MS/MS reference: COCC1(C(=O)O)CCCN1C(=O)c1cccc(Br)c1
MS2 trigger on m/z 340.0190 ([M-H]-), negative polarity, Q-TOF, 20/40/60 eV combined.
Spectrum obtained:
> 30 %: [78.919 [Br-]	264.003 [C12H11BrNO-]]
5–30 %: [340.019 [C14H15BrNO4-]	184.077 [C12H10NO-]	82.066 [C5H8N-]]
≤ 5 %: [75.009]
Ion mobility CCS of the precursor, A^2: 167.2
